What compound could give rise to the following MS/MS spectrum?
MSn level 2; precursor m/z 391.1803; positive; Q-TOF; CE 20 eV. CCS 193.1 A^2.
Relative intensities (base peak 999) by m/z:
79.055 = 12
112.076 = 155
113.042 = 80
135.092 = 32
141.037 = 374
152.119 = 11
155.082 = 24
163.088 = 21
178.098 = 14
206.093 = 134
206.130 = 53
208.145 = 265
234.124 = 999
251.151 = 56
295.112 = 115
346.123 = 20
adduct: [M+H]+
formula: C19H26N4O3S
groups: amide, lactam, alcohol, thiophene, pyrazole
smiles: CCN1C(=O)CC(C(=O)NC(CO)c2sccc2C)C1c1cnn(C)c1C
